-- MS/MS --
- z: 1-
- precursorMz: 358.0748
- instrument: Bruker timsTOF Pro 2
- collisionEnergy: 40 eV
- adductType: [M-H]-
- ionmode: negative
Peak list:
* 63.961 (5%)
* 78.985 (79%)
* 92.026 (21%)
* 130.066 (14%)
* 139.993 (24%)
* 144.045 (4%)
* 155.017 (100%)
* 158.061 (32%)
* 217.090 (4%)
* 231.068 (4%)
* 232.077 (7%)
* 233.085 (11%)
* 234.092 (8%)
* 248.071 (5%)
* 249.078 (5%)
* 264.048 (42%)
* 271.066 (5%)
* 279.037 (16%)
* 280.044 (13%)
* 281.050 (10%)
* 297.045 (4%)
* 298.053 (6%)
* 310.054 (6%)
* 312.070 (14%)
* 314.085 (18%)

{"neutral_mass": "359.0827", "precursor_ion": "C18H16NO5S-", "neutral_losses": "CO2 (carbon dioxide) to 314.085, CH2O2 (formic acid (or H2O + CO)) to 312.070", "formula": "C18H17NO5S", "rdbe": "11", "groups": "carboxylic acid; amide; benzene ring", "smiles": "CS(=O)(=O)c1cccc(C(=O)N2Cc3ccccc3CC2C(=O)O)c1", "name": "2-(3-methanesulfonylbenzoyl)-1,2,3,4-tetrahydroisoquinoline-3-carboxylic acid"}
